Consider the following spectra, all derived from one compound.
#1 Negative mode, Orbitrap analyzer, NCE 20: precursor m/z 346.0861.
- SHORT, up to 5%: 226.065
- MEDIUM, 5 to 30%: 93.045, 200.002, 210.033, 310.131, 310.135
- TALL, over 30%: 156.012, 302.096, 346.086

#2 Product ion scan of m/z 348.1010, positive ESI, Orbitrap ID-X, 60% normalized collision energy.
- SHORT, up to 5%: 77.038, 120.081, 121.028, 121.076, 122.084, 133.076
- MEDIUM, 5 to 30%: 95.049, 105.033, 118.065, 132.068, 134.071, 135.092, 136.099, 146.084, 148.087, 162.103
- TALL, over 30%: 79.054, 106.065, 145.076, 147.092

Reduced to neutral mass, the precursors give 347.0934 from 346.0861 as [M-H]-, 347.0937 from 348.1010 as [M+H]+.
formula: C16H17N3O4S
fragments: from the [M+H]+ precursor, 162.103 C9H12N3+; 147.092 C9H11N2+; 145.076 C9H9N2+; 106.065 C7H8N+; 79.054 C6H7+
smiles: O=S(=O)(NC1CCc2nc(C)ncc2C1)c1cccc(C(=O)O)c1
